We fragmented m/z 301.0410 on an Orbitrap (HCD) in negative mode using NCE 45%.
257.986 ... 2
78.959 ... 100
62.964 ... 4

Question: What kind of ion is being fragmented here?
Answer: [M-H]-
Question: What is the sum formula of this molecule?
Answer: C11H15N2O4PS
Question: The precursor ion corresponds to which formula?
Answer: C11H14N2O4PS-
Question: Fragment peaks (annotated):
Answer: 78.959 O3P-, 62.964 O2P-
Question: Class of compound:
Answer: Thiazoles
Question: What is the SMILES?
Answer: CC(C)Cc1sc(N)nc1-c1ccc(P(=O)(O)O)o1
